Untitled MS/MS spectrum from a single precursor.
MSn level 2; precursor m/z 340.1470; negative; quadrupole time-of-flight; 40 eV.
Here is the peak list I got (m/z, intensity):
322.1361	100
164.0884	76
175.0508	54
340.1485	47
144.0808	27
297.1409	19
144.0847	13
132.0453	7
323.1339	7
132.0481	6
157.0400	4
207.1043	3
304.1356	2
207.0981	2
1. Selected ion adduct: [M-H]-
2. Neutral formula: C19H20FN3O2
3. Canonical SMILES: Cc1c(NC(=O)c2ccc(N3CCCC3)c(F)c2)cccc1C(N)=O
